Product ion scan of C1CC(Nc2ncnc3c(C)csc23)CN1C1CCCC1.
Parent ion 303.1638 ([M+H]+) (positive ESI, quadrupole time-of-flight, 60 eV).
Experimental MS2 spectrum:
(70.0653 0.14)(C4H8N+) (122.0056 0.05) (149.0171 0.28)(C7H5N2S+) (151.0328 0.04)(C7H7N2S+) (158.0708 0.05) (165.0486 0.04) (166.0437 0.24)(C7H8N3S+) (190.0437 1.00)(C9H8N3S+) (206.0750 0.06)(C10H12N3S+) (218.0750 0.06)(C11H12N3S+)
Ion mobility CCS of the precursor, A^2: 171.2
